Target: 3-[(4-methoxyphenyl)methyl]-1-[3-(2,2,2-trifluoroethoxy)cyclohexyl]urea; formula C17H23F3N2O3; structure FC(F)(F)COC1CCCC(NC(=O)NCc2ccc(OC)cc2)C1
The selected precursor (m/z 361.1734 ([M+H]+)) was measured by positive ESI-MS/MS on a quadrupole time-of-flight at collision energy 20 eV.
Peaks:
s (>30%):
121.065 [C8H9O+],198.111 [C8H15F3NO+],361.173 [C17H24F3N2O3+]
m (5-30%):
98.097 [C6H12N+],253.117 [C10H16F3N2O2+],261.160 [C15H21N2O2+]
w (<5%):
81.070 [C6H9+],224.090 [C9H13F3NO2+]
CCS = 182.8
